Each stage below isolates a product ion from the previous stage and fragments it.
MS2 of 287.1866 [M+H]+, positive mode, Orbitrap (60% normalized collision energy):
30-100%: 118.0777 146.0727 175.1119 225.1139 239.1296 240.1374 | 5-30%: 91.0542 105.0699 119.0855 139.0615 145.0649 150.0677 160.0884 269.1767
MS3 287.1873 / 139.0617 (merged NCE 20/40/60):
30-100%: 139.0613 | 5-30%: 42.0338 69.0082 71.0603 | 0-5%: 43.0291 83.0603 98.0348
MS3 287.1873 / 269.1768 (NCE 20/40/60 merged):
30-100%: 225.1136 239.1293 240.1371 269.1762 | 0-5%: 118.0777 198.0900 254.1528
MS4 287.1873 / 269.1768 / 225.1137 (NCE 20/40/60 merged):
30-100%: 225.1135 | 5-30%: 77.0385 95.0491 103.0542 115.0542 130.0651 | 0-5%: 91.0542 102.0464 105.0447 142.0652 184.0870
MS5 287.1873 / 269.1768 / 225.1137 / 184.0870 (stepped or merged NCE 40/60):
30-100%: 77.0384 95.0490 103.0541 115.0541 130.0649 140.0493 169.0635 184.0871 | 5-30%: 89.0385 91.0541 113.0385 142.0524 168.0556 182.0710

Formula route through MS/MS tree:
C16H23N4O+, minus C11H16 gives C5H7N4O+
C16H23N4O+, minus H2O gives C16H21N4+, minus C3H8 gives C13H13N4+, minus C2H3N gives C11H10N3+
1. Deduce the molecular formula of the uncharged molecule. C16H22N4O
2. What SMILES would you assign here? CCC(C)(C)c1ccc(C(=O)Nc2nc(C)n(C)n2)cc1
